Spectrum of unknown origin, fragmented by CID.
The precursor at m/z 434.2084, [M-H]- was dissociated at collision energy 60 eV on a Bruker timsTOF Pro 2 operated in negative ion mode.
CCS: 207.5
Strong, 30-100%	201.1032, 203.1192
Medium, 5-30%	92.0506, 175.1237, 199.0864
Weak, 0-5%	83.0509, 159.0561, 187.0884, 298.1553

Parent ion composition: C25H28N3O4-. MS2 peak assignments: 203.1192 C12H15N2O-, 201.1032 C12H13N2O-, 199.0864 C12H11N2O-, 175.1237 C11H15N2-, 92.0506 C6H6N-. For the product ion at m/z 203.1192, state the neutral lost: C13H13NO3. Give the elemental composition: C25H29N3O4. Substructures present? carboxylic acid, amide, tertiary amine, benzene ring, piperidine, pyrrolidine. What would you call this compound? 1-[3-(1-benzylpyrrolidine-2-amido)benzoyl]piperidine-2-carboxylic acid. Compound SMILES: O=C(Nc1cccc(C(=O)N2CCCCC2C(=O)O)c1)C1CCCN1Cc1ccccc1.
